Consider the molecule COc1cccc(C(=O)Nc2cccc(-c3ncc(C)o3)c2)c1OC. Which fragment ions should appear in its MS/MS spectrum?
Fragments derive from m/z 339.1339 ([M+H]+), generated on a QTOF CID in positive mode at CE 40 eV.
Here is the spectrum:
77.039[5] C6H5+|121.029[6] C7H5O2+|122.036[30] C7H6O2+|150.031[13] C8H6O3+|165.055[100] C9H9O3+|174.079[3] C10H10N2O+.
